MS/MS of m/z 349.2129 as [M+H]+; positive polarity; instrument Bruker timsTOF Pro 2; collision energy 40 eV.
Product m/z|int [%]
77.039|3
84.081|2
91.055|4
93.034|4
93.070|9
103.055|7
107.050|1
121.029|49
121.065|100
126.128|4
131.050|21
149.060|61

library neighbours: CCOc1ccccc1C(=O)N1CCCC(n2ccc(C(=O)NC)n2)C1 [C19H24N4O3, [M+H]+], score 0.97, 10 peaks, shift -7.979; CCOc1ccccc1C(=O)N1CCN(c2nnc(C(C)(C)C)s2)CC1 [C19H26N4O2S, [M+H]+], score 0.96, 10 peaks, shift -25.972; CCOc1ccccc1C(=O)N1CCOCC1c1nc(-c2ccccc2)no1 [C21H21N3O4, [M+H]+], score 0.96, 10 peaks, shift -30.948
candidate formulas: C19H28N2O4 (+2.1 ppm), C19H28F4O (-5.8 ppm), C14H28F4N2O3 (+5.8 ppm); 31 CHNOPSFCl formulas within 10 ppm
formula: C19H28N2O4
smiles: CCOc1ccccc1C(=O)OCC(=O)NC1CCN(C(C)C)CC1
